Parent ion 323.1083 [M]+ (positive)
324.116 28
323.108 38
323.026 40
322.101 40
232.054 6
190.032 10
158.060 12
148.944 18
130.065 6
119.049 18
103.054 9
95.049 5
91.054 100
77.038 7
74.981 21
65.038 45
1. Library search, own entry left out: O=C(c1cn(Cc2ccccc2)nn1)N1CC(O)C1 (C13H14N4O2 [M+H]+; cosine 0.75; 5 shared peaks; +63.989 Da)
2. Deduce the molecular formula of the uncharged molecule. C18H17N3OS
3. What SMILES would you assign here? Cc1ccc(C(=O)c2sc(NCc3ccccc3)nc2N)cc1
4. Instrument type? Orbitrap ID-X, MSn scans merged into one pseudo-MS2
5. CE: merged NCE 20/40/45/60
